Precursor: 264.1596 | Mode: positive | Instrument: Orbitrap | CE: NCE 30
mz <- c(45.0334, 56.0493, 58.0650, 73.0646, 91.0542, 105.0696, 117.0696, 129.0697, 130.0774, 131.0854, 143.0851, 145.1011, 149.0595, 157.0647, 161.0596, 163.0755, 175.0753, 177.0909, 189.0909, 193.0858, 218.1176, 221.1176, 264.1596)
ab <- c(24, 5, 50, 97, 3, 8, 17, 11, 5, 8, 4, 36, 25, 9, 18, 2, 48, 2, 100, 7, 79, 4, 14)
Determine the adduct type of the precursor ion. [M+H]+. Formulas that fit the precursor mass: C15H21NO3 (+0.7 ppm), C13H23F2NS (+1.5 ppm), C12H22FNO4 (-3.7 ppm), C10H22ClN5O (+3.9 ppm), C9H22N5O2P (+4.6 ppm); 6 CHNOPSFCl formulas within 5 ppm. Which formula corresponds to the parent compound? C15H21NO3. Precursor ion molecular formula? C15H22NO3+. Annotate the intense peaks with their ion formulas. 218.1176 C13H16NO2+, 189.0909 C12H13O2+, 73.0646 C4H9O+. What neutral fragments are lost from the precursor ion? C2H6O (ethanol) to 218.1176. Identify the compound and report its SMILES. CCOC1CCNC(c2ccc(C(=O)OC)cc2)C1.
